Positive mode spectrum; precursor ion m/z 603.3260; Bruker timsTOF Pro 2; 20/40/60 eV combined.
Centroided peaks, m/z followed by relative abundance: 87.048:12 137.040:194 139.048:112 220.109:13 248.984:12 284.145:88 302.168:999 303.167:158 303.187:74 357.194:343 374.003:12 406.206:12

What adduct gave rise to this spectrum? [2M+H]+. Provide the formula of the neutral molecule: C17H20FN3O. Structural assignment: Cc1ccc(F)c(C(=O)N2CCC(c3cnn(C)c3)CC2)c1.
